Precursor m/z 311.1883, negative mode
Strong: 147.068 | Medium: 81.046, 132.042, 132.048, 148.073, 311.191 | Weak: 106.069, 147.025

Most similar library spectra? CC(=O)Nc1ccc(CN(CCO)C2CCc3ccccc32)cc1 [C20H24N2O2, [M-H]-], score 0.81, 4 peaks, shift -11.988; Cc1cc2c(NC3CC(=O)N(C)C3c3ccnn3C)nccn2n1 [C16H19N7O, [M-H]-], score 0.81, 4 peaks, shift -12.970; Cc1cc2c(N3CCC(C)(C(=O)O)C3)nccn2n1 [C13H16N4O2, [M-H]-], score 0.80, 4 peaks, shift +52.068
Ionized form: [M-H]-
Which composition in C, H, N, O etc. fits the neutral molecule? C18H24N4O
Molecular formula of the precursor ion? C18H23N4O-
Note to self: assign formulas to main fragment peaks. 132.048 C8H6NO-; 81.046 C4H5N2-
Any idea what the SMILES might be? CC(=O)Nc1ccc(CN2CCCC(n3cc(C)cn3)C2)cc1
What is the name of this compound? N-(4-{[3-(4-methyl-1H-pyrazol-1-yl)piperidin-1-yl]methyl}phenyl)acetamide
Which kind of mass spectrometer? Bruker timsTOF Pro 2
Energy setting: 40 eV
Collision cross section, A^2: 185.3
